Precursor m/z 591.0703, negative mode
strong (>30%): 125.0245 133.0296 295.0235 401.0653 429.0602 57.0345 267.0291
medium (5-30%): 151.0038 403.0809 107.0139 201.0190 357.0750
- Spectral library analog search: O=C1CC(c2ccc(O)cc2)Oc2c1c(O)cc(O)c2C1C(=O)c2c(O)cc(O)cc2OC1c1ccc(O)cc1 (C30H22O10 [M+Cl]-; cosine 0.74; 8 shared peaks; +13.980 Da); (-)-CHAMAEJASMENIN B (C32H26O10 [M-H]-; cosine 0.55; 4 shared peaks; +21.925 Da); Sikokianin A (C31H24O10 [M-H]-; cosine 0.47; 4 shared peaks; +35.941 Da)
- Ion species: [M+Cl]-
- What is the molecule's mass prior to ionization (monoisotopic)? 556.1006
- Which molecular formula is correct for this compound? C30H20O11
- Determine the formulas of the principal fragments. 267.0291 C15H7O5-; 151.0038 C7H3O4-; 133.0296 C8H5O2-; 125.0245 C6H5O3-; 107.0139 C6H3O2-
- Which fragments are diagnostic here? 151.0038 = flavonoid A-ring RDA ion (1,3A-)
- Functional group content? ketone, phenol, benzene ring
- Proposed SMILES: c1cc(-c2cc(=O)c3c(O)cc(O)c(C4C(=O)c5c(O)cc(O)cc5OC4c4ccc(O)c(O)c4)c3o2)ccc1O
- Library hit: 3'-Hydroxy-Volkensiflavon
- MS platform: Orbitrap ID-X
- Collision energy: NCE 60%
